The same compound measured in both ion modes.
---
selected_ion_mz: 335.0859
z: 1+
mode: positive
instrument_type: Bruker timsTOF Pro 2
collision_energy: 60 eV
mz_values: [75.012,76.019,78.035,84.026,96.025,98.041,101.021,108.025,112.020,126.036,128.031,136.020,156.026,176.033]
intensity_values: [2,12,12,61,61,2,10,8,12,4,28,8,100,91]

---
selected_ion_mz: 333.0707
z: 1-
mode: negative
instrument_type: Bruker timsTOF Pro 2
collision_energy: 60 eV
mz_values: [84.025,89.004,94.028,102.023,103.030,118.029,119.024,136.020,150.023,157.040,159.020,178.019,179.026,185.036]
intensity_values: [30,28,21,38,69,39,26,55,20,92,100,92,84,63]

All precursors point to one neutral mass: 334.0786 from 335.0859 as [M+H]+, 334.0780 from 333.0707 as [M-H]-.
- So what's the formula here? C13H13F3N2O5
- Identify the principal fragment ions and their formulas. from the [M-H]- precursor, 185.036 C10H5N2O2-, 178.019 C8H3FN2O2-, 159.020 C8H3N2O2-, 157.040 C9H5N2O-, 103.030 C6H3N2-
- Tentative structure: O=C(O)C1CN(C(=O)c2ncccc2OCC(F)(F)F)CCO1
